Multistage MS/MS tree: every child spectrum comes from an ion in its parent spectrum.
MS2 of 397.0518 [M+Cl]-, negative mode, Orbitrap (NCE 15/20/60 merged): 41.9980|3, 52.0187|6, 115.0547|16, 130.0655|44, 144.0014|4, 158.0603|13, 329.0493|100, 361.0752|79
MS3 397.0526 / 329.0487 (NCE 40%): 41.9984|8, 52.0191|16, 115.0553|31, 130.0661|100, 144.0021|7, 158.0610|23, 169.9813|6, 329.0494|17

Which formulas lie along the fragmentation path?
C18H16Cl2FN2O3-, minus CH5ClO gives C17H11ClFN2O2-
Formula: C18H16ClFN2O3
Smiles: COC(=O)N1CCc2ccccc2C1C(=O)Nc1ccc(F)c(Cl)c1
